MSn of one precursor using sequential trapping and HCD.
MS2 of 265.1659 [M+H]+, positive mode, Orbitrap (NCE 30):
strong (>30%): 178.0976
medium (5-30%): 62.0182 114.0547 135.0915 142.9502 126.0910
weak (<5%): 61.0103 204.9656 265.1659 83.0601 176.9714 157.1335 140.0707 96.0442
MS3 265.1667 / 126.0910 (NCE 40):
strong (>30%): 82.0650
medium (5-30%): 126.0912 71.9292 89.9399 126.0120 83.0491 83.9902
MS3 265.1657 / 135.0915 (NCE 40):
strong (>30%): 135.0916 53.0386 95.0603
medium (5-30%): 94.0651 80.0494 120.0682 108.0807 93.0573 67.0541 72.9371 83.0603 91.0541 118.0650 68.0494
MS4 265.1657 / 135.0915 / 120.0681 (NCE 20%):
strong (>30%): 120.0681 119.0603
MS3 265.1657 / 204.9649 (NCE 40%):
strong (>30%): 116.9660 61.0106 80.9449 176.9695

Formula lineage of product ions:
C13H21N4O2+, minus C6H9N3O gives C7H12NO+
C13H21N4O2+, minus C5H10N2O2 gives C8H11N2+, minus CH3 gives C7H8N2+
formula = C13H20N4O2
smiles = Cc1cnn(C2CCN(C(=O)N3CCOCC3)C2)c1
